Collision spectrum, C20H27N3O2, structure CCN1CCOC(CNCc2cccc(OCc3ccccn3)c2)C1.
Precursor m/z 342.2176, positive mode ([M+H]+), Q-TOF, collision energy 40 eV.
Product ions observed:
92.0502	6
154.0662	4
168.0815	3
170.0974	33
180.0817	6
183.0687	8
196.0768	11
198.0921	100
Ion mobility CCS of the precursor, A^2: 175.2
